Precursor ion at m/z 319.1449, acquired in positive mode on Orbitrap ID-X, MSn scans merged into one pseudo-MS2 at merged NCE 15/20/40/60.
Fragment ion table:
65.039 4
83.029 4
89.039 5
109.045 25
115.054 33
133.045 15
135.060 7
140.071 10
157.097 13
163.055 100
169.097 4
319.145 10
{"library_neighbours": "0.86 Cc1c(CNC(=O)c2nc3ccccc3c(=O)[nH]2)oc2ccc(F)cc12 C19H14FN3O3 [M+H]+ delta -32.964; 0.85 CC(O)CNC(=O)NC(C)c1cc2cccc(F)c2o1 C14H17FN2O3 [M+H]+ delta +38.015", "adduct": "[M+H]+", "formula": "C17H19FN2O3", "fragments": "163.055 C10H8FO+; 157.097 C7H13N2O2+; 133.045 C9H6F+; 115.054 C9H7+; 109.045 C7H6F+", "smiles": "Cc1c(CNC(=O)C2CCN(C)C(=O)C2)oc2ccc(F)cc12"}
